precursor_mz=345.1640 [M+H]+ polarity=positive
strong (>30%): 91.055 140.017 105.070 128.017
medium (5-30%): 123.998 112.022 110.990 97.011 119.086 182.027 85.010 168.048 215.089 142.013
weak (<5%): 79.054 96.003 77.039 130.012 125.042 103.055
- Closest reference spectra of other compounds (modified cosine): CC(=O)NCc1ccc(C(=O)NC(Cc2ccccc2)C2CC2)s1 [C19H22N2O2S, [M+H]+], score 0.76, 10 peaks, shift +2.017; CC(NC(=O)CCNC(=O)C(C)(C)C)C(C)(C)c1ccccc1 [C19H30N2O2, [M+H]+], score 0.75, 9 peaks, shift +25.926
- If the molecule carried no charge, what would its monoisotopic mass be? 344.1558
- Formula: C19H24N2O2S
- Formula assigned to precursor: C19H25N2O2S+
- Note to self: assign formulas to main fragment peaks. 140.017 C6H6NOS+; 128.017 C5H6NOS+; 105.070 C8H9+
- Unsaturation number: 9
- Which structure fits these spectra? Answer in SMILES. CC(=O)NCc1ccc(C(=O)NC(C)C(C)(C)c2ccccc2)s1
- Identify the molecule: 5-(acetamidomethyl)-N-(3-methyl-3-phenylbutan-2-yl)thiophene-2-carboxamide
- MS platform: Bruker timsTOF Pro 2
- Which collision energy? 40 eV
- Collision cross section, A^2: 184.2
